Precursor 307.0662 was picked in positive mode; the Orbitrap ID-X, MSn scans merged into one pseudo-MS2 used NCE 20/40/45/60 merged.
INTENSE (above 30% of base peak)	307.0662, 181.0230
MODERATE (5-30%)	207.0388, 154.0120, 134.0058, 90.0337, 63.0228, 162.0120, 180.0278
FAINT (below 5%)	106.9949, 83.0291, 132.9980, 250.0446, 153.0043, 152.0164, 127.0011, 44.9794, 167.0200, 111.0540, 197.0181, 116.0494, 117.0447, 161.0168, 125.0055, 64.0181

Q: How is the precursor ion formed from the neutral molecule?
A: [M+H]+
Q: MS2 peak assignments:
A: 207.0388 C10H8FN2S+, 181.0230 C8H6FN2S+, 180.0278 C9H7FNS+, 154.0120 C7H5FNS+, 134.0058 C7H4NS+
Q: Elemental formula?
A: C13H11FN4O2S
Q: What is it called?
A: 3-[1-(4-Fluoro-1,3-benzothiazol-2-yl)azetidin-3-yl]imidazolidine-2,4-dione
Q: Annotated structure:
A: O=C1CNC(=O)N1C1CN(c2nc3c(F)cccc3s2)C1
